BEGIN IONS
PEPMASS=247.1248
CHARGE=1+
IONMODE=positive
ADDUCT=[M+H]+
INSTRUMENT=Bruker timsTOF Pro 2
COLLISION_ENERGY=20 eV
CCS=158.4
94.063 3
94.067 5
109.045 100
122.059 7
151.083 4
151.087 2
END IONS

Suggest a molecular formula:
C14H15FN2O
Report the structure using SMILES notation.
N#CC1(C(=O)NCc2ccc(F)cc2)CCCC1
